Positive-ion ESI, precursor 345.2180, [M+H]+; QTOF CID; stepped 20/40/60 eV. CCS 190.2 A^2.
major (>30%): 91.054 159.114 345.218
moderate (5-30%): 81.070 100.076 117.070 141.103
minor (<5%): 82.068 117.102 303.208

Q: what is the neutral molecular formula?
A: C20H28N2O3
Q: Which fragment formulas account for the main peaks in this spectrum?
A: 159.114 C7H15N2O2+, 141.103 C7H13N2O+, 117.102 C5H13N2O+, 117.070 C9H9+, 100.076 C5H10NO+, 91.054 C7H7+, 81.070 C6H9+
Q: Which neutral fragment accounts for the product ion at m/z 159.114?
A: C13H14O
Q: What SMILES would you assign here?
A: CC(=O)NCC1CN(C(=O)C2CCC(c3ccccc3)CC2)CCO1
